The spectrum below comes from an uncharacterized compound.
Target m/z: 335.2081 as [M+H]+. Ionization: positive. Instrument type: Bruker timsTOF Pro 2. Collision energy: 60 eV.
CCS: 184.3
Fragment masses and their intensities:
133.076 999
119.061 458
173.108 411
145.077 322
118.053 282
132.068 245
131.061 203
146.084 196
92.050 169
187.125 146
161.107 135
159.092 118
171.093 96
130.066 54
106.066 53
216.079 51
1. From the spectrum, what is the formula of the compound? C17H26N4O3
2. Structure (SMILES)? C(Nc1ccccc1N1CCC(O)CC1)C(=O)NC(=O)NCCC
